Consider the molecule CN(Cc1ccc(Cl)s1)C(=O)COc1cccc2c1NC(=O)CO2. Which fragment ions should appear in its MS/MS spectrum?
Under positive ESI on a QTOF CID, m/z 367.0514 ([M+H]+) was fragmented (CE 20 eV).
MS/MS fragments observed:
# m/z, Relative intensity, ion
130.973, 100, C5H4ClS+
131.062, 49, 
117.071, 46, 
131.030, 33, 
206.049, 25, 
206.042, 24, 
